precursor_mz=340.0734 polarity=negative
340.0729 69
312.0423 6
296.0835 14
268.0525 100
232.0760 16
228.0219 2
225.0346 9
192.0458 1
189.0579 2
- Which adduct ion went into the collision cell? [M-H]-
- Which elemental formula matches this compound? C19H16ClNO3
- Which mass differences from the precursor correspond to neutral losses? CO2 (carbon dioxide) to 296.0835
- Putative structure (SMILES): O=C(O)c1c[nH]c2cc(Cl)c(-c3ccc(C4(O)CCC4)cc3)cc12
- Which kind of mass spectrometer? Orbitrap ID-X
- CE: NCE 20/45/60 merged
